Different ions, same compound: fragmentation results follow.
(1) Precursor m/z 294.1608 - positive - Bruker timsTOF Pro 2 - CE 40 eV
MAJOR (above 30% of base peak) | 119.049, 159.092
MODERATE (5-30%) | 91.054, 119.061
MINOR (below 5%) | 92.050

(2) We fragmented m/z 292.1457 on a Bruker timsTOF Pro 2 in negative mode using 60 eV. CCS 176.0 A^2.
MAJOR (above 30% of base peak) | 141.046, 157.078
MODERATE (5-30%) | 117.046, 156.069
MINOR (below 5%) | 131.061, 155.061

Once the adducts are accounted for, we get 293.1535 from 294.1608 as [M+H]+; 293.1530 from 292.1457 as [M-H]-.
FORMULA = C18H19N3O
FRAGMENTS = from the [M-H]- precursor, 157.078 C10H9N2-; 156.069 C10H8N2-; 141.046 C9H5N2-; 117.046 C7H5N2-
SMILES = Cc1ccccc1C(=O)NC(C)(C)c1nc2ccccc2[nH]1
